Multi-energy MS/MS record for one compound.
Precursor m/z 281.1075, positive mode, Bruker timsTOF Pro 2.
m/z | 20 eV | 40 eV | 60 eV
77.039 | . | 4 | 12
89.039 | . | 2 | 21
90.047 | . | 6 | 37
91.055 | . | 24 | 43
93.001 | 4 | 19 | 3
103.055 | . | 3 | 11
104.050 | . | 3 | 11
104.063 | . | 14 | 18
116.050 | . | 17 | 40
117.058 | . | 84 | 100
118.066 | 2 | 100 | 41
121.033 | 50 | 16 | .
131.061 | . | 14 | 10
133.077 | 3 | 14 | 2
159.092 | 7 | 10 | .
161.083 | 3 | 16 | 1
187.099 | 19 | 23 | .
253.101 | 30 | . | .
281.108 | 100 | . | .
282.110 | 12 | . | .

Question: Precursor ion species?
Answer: [M+H]+
Question: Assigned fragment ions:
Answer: 187.099 C10H11N4+; 161.083 C8H9N4+; 121.033 C4H9O2S+; 93.001 C2H5O2S+; 91.055 C7H7+; 90.047 C7H6+; 89.039 C7H5+; 77.039 C6H5+
Question: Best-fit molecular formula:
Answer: C12H16N4O2S
Question: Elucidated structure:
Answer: CCS(=O)(=O)CCn1nnc(-c2ccccc2C)n1
